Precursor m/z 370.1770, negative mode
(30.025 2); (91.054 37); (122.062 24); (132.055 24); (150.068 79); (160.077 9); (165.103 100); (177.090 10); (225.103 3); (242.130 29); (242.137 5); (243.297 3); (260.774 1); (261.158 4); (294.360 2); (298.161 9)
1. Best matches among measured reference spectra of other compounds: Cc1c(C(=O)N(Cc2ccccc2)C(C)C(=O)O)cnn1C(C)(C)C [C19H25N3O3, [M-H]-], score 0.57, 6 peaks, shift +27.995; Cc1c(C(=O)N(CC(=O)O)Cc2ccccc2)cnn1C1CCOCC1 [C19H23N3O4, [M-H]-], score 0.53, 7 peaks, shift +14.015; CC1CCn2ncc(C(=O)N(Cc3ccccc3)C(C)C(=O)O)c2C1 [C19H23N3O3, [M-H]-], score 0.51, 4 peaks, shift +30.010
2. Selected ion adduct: [M-H]-
3. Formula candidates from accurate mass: C20H25N3O4 (-0.6 ppm), C15H25F4N3O3 (+2.9 ppm), C21H23F2N3O (+9.0 ppm); 59 CHNOPSFCl formulas within 10 ppm
4. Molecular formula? C20H25N3O4
5. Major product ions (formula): 165.103 C9H13N2O-, 122.062 C7H8NO-, 91.054 C7H7-
6. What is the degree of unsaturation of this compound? 10
7. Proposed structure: Cc1c(C(=O)N(Cc2ccccc2)C(C)C(=O)O)cnn1C1CCOCC1
8. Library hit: 2-{N-benzyl-1-[5-methyl-1-(oxan-4-yl)-1H-pyrazol-4-yl]formamido}propanoic acid
9. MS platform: Bruker timsTOF Pro 2
10. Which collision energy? 40 eV
11. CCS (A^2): 203.2
